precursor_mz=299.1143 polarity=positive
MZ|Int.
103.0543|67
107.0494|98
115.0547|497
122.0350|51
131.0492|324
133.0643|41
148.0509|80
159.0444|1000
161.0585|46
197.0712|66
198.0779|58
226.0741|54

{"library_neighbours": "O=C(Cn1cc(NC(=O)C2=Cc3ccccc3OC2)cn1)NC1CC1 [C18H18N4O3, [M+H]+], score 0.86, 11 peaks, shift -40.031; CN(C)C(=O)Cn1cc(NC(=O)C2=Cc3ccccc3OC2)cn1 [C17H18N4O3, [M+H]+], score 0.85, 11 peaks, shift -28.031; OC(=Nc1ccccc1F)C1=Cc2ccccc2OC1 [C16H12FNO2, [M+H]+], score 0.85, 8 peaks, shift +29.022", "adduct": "[M+H]+", "neutral_mass": "298.1066", "formula": "C15H14N4O3", "fragments": "226.0741 C13H10N2O2+, 159.0444 C10H7O2+, 148.0509 C7H6N3O+, 131.0492 C9H7O+, 122.0350 C5H4N3O+, 115.0547 C9H7+, 107.0494 C7H7O+, 103.0543 C8H7+", "groups": "amide; benzene ring; pyrazole", "smiles": "c1cccc2c1OCC(C(=O)Nc1cnn(CC(N)=O)c1)=C2", "instrument": "Bruker timsTOF Pro 2", "collision_energy": "40 eV", "ccs": "177.3"}
